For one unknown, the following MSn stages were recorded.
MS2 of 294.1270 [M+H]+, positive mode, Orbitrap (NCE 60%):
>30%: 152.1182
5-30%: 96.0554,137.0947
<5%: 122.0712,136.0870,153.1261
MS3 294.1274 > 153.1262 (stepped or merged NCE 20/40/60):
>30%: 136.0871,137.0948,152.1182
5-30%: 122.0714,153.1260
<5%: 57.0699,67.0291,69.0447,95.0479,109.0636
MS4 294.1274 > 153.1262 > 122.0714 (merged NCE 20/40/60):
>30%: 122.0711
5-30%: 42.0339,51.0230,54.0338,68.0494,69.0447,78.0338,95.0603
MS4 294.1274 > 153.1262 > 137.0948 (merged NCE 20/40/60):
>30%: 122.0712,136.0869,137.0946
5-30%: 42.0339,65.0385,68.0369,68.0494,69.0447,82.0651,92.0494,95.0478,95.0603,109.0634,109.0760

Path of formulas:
C14H20N3O2S+ -(C6H5O2S)-> C8H15N3+ -(C2H7)-> C6H8N3+
C14H20N3O2S+ -(C6H5O2S)-> C8H15N3+ -(CH4)-> C7H11N3+
- Empirical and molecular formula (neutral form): C14H19N3O2S
- Library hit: N-(3-tert-butyl-1-methyl-1H-pyrazol-5-yl)benzenesulfonamide
- Annotation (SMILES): Cn1nc(C(C)(C)C)cc1NS(=O)(=O)c1ccccc1
